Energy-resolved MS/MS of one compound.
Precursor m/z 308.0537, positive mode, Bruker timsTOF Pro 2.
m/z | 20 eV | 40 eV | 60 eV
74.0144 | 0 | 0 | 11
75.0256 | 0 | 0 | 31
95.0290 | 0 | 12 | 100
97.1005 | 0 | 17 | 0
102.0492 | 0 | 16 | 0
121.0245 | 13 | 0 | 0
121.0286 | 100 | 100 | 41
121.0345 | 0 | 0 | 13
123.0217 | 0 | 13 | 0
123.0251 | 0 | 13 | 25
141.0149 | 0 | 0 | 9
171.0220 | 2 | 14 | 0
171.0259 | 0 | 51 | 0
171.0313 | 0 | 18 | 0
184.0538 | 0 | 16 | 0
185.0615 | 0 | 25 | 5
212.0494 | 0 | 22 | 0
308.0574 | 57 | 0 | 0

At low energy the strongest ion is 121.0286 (C7H5O2+), but at high energy 95.0290 (C6H4F+) outgrows it.
1. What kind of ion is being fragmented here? [M+H-CH3OH]+
2. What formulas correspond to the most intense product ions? 212.0494 C13H7FNO+, 184.0538 C12H7FN+, 121.0286 C7H5O2+, 95.0290 C6H4F+, 74.0144 C6H2+
3. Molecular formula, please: C16H12F3NO4
4. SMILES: c1cccc(C(=O)Nc2ccc(F)c(C(=O)OC)c2)c1OC(F)F
